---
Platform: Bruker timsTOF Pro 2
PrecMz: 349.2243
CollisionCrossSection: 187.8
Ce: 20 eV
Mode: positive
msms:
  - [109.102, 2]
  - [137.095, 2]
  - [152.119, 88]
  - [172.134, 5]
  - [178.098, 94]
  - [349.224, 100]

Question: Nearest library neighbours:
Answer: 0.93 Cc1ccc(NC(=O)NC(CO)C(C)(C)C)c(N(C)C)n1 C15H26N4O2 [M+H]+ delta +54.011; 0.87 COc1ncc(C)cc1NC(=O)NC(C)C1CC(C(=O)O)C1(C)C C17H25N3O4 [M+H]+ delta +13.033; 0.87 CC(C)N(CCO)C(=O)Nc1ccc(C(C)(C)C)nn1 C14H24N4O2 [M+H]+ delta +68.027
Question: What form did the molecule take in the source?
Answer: [M+H]+
Question: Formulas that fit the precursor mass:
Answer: C18H28N4O3 (+2.5 ppm), C16H30F2N4S (+3.2 ppm), C13H29ClN8O (+5.0 ppm), C18H28F4N2 (-5.3 ppm), C11H25FN10O2 (+7.0 ppm); 21 CHNOPSFCl formulas within 10 ppm
Question: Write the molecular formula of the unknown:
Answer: C18H28N4O3
Question: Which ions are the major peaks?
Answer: 178.098 C9H12N3O+; 172.134 C9H18NO2+; 152.119 C8H14N3+
Question: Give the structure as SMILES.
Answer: Cc1ccc(NC(=O)NC(C)C2CC(C(=O)O)C2(C)C)c(N(C)C)n1
